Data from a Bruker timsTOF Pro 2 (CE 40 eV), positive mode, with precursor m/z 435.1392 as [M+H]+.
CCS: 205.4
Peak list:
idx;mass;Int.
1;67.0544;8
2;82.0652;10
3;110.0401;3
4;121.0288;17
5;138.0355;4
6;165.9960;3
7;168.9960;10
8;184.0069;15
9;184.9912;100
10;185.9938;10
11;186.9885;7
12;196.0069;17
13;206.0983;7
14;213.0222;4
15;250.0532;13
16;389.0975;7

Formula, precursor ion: C21H24FN2O5S+. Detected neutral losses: C2H6O (ethanol) to 389.0975. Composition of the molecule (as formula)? C21H23FN2O5S. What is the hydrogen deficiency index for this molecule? 11. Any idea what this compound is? ethyl 2-({4-[(4-fluorophenyl)carbamoyl]piperidin-1-yl}sulfonyl)benzoate. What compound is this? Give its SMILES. c1ccc(S(=O)(=O)N2CCC(C(=O)Nc3ccc(F)cc3)CC2)c(C(=O)OCC)c1.
